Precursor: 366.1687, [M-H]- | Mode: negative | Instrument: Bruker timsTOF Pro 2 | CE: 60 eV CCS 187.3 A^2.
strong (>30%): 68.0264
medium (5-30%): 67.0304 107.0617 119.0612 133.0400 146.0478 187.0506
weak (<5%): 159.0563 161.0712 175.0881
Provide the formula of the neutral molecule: C18H21N7O2. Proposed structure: CC(C(=O)Nc1cccc(NC(=O)CCCn2cncn2)c1)n1cccn1.
